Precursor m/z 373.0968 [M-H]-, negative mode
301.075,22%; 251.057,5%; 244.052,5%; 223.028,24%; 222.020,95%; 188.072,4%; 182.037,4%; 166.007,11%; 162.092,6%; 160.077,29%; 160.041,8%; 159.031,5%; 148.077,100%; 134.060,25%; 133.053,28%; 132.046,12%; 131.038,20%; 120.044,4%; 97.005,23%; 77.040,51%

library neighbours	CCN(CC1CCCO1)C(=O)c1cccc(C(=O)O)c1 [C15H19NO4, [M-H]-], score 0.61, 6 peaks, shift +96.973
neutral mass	374.1033
formula	C19H19ClN2O4
fragments	301.075 C16H14ClN2O2-; 223.028 C10H8ClN2O2-; 166.007 C8H5ClNO-; 160.077 C10H10NO-; 148.077 C9H10NO-; 134.060 C8H8NO-; 132.046 C8H6NO-; 77.040 C6H5-
name	4-[({[(4-chlorophenyl)methyl]carbamoyl}methyl)(ethyl)carbamoyl]benzoic acid
smiles	CCN(CC(=O)NCc1ccc(Cl)cc1)C(=O)c1ccc(C(=O)O)cc1
instrument	Bruker timsTOF Pro 2
collision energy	40 eV
ccs	191.2
